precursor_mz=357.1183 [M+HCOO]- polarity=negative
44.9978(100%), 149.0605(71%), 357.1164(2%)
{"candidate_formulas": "C9H21FN6OS2 (-0.4 ppm), C14H15F3N4O (+1.0 ppm), C13H22F2O4S (-1.9 ppm), C15H20O7 (-2.6 ppm), C17H14F2N4 (+4.6 ppm); 21 CHNOPSFCl formulas within 5 ppm", "formula": "C15H20O7", "rdbe": "6", "class": "Carbohydrates and carbohydrate conjugates", "smiles": "OC1C(Oc2cccc(C)c2C(C)=O)OC(CO)C(O)C1O", "name": "Juniperoside III", "instrument": "Orbitrap ID-X", "collision_energy": "NCE 20"}
